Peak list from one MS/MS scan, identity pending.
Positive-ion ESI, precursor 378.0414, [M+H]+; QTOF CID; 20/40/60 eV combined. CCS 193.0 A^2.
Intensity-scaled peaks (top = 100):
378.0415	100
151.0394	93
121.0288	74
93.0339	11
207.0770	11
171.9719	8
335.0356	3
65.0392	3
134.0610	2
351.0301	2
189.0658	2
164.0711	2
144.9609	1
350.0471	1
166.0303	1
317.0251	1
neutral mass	377.0334
precursor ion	C17H14Cl2N3O3+
fragments	151.0394 C8H7O3+; 121.0288 C7H5O2+; 93.0339 C6H5O+; 65.0392 C5H5+
formula	C17H13Cl2N3O3
rdbe	12
groups	amide, benzene ring, furan, pyrazole, aryl chloride
smiles	O=C(Nc1cnn(-c2ccc(Cl)cc2Cl)c1)c1occ2c1CCOC2
